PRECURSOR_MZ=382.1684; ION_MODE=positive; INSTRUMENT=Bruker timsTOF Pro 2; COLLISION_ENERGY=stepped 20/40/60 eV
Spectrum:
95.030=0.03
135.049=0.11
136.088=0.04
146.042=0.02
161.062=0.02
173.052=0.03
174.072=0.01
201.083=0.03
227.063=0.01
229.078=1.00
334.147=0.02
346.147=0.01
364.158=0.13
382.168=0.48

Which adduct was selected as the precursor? [M+H]+. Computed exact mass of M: 381.1601. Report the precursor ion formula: C20H21FN5O2+. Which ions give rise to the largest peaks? 364.158 C20H19FN5O+, 229.078 C13H10FN2O+, 173.052 C10H6FN2+. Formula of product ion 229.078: C13H10FN2O+. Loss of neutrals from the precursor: H2O (water) to 364.158. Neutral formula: C20H20FN5O2. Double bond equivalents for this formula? 13. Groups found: amide; benzene ring; pyrazole; aryl fluoride. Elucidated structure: O=C(Nc1cc(C2CCCO2)n[nH]1)c1nn(-c2cccc(F)c2)c2c1CCC2.
